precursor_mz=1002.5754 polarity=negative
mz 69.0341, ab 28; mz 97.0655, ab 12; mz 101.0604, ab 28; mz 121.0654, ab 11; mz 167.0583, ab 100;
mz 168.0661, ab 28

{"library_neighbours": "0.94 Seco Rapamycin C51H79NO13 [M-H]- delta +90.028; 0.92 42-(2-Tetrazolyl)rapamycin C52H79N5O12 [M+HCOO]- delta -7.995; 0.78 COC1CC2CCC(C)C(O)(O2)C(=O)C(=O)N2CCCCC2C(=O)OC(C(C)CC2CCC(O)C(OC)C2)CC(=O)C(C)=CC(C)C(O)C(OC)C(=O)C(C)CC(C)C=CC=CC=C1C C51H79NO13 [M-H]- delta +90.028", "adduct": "[M+HCOO]-", "formula": "C53H83NO14", "fragments": "101.0604 C5H9O2-, 97.0655 C6H9O-, 69.0341 C4H5O-", "rdbe": "13", "class": "Phenylpropanoids and polyketides > Macrolide lactams", "name": "001, RAD", "smiles": "COC1CC2CCC(C)C(O)(O2)C(=O)C(=O)N2CCCCC2C(=O)OC(C(C)CC2CCC(OCCO)C(OC)C2)CC(=O)C(C)C=C(C)C(O)C(OC)C(=O)C(C)CC(C)C=CC=CC=C1C", "instrument": "Orbitrap ID-X", "collision_energy": "60% (normalized)"}
